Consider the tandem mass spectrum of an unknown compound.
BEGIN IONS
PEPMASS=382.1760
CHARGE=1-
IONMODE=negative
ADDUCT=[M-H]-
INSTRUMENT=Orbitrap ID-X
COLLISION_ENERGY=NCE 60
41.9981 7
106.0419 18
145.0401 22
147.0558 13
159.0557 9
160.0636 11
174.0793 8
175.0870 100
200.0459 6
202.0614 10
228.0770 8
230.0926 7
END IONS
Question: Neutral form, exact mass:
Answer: 383.1845
Question: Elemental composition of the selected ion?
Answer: C21H24N3O4-
Question: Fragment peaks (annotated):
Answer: 175.0870 C10H11N2O-; 147.0558 C8H7N2O-; 145.0401 C8H5N2O-
Question: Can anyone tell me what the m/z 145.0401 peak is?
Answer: C8H5N2O-
Question: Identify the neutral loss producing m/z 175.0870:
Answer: C11H13NO3
Question: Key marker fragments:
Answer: 41.9981 = cyanate
Question: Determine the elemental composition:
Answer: C21H25N3O4
Question: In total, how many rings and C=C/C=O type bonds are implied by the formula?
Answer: 11
Question: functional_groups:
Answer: amide, lactam, alcohol, methoxy, aniline nitrogen, benzene ring
Question: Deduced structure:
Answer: COc1ccccc1CN(CCO)C(=O)c1ccc2c(c1)NC(=O)C(C)N2C
